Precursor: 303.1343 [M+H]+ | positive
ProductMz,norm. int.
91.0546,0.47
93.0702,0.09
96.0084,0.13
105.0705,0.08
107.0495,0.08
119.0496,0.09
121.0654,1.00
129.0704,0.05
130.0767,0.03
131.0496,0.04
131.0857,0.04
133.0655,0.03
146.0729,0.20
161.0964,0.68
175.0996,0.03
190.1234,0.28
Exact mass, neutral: 302.1267. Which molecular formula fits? C16H18N2O4. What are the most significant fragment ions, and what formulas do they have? 161.0964 C11H13O+; 121.0654 C8H9O+; 91.0546 C7H7+. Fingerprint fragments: 91.0546 = benzyl/tropylium. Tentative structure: COc1ccccc1C1CCCN1Cc1nc(C(=O)O)co1. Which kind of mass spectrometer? Bruker timsTOF Pro 2. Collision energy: 40 eV. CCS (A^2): 166.2.
